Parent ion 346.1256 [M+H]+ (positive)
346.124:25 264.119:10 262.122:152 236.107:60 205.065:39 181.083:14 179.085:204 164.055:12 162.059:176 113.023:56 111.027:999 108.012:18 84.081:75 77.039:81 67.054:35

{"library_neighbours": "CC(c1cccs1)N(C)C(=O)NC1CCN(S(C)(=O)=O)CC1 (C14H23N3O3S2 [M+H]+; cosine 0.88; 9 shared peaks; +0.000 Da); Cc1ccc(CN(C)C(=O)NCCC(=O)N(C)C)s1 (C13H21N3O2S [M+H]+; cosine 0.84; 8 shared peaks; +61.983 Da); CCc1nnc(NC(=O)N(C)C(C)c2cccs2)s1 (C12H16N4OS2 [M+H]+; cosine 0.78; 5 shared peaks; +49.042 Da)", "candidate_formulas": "C14H23N3O3S2 (+0.7 ppm), C11H19ClF3N5O2 (+1.1 ppm), C13H25ClFNO4S (+1.8 ppm), C9H18F3N7O2S (-3.3 ppm), C13H22ClF2NO5 (+8.3 ppm); 68 CHNOPSFCl formulas within 10 ppm", "formula": "C14H23N3O3S2", "precursor_ion": "C14H24N3O3S2+", "fragments": "262.122 C10H20N3O3S+, 236.107 C8H18N3O3S+, 162.059 C6H12NO2S+, 111.027 C6H7S+, 84.081 C5H10N+", "groups": "sulfonamide, urea, piperidine, thiophene", "name": "1-(1-methanesulfonylpiperidin-3-yl)-3-methyl-3-[1-(thiophen-2-yl)ethyl]urea", "smiles": "CC(c1cccs1)N(C)C(=O)NC1CCCN(S(C)(=O)=O)C1", "instrument": "Bruker timsTOF Pro 2", "collision_energy": "20/40/60 eV combined", "ccs": "173.9"}
